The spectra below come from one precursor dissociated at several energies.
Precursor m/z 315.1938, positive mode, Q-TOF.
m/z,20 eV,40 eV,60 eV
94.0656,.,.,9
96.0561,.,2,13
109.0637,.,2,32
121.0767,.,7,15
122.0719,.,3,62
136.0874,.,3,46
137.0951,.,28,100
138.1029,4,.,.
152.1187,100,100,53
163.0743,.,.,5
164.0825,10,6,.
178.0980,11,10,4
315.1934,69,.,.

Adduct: [M+H]+
Fragments: 178.0980 C9H12N3O+; 152.1187 C8H14N3+; 136.0874 C7H10N3+; 122.0719 C6H8N3+; 121.0767 C7H9N2+; 96.0561 C4H6N3+
Formula: C16H22N6O
Smiles: CC(C)(C)c1ccc(NC(=O)NC2CCc3[nH]ncc3C2)nn1
